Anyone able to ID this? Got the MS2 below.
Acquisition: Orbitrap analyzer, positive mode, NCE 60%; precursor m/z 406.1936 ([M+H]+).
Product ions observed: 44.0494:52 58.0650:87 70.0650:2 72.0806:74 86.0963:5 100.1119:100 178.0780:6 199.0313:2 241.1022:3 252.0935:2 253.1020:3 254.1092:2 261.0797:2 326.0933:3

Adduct [M+H]+ -> M = 406.1936 - 1.0073 = 405.1863 Da
Elemental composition C26H28ClNO (+0.9 ppm, RDBE 13), picked from 52 formulas within 5 ppm.
Diagnostic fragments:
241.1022 C19H13+, loss of C7H16ClNO
178.0780 C14H10+, loss of C12H19ClNO
100.1119 C6H14N+, loss of C20H15ClO
86.0963 C5H12N+, loss of C21H17ClO
72.0806 C4H10N+, loss of C22H19ClO
58.0650 C3H8N+, loss of C23H21ClO
44.0494 C2H6N+, loss of C24H23ClO
This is Enclomiphene (C26H28ClNO): CCN(CC)CCOc1ccc(C(=C(Cl)c2ccccc2)c2ccccc2)cc1
Stereochemistry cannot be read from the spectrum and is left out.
